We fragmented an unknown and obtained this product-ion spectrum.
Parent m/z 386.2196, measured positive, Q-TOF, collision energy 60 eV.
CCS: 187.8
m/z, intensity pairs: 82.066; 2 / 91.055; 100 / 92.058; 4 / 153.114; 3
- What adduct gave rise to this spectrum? [M+H]+
- Neutral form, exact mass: 385.2114
- Report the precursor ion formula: C20H28N5O3+
- Which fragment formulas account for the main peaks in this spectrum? 153.114 C7H13N4+, 91.055 C7H7+
- Suggest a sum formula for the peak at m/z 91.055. C7H7+
- Name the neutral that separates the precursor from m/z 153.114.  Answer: C13H15NO3
- Diagnostic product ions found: 91.055 = benzyl/tropylium
- Elemental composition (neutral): C20H27N5O3
- double_bond_equivalents: 10
- Functional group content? amide; carbamate; benzene ring; piperidine
- What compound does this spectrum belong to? benzyl N-{[3-(1-butanoylpiperidin-4-yl)-1H-1,2,4-triazol-5-yl]methyl}carbamate
- Structure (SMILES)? CCCC(=O)N1CCC(c2n[nH]c(CNC(=O)OCc3ccccc3)n2)CC1
